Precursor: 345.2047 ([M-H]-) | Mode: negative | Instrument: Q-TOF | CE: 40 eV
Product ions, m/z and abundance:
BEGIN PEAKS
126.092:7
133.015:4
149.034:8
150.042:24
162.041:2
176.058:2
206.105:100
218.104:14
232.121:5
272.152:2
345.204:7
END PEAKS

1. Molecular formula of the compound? C17H26N6O2
2. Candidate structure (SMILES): CCNC(=O)C1CCCN(c2nc3c(cnn3C(C)(C)C)c(=O)[nH]2)C1
